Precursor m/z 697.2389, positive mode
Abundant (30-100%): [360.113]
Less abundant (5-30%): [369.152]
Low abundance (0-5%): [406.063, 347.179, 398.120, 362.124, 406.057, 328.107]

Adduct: [2M+Na]+
Formula: C16H17F2N3O3
Rdbe: 9
Groups: ester; amide; benzene ring; pyrazole; aryl fluoride
Smiles: CCOC(=O)C(C)N(C)C(=O)c1cnn(-c2ccc(F)cc2F)c1
Name: ethyl 2-{1-[1-(2,4-difluorophenyl)-1H-pyrazol-4-yl]-N-methylformamido}propanoate
Instrument: Bruker timsTOF Pro 2
Collision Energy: 20 eV
Ccs: 255.5
